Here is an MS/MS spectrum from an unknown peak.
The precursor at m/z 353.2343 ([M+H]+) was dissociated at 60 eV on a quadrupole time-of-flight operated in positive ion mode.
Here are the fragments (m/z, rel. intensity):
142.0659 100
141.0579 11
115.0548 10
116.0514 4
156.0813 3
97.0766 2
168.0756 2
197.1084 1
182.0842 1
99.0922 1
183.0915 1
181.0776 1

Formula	C21H28N4O
Smiles	O=C(CN1CCN(Cc2ccc3ncccc3c2)CC1)N1CCCCC1
